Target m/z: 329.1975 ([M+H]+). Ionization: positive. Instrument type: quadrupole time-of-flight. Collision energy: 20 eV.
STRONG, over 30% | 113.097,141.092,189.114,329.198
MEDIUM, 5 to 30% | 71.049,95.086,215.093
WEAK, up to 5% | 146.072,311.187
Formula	C18H24N4O2
Smiles	CCC1OCCCC1C(=O)N1CCN(c2ccc(C#N)cn2)CC1
